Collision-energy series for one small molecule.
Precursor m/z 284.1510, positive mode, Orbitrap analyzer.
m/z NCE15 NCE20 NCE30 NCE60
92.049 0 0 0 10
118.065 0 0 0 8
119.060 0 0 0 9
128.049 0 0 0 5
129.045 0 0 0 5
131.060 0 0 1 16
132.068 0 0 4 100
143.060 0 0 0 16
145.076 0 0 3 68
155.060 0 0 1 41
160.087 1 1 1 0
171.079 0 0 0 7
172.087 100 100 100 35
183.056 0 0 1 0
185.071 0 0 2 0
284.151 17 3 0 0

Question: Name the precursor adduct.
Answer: [M+H]+
Question: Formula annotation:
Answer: C15H17N5O
Question: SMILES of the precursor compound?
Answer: CC(C)c1noc(CNc2ccccc2-n2cccn2)n1
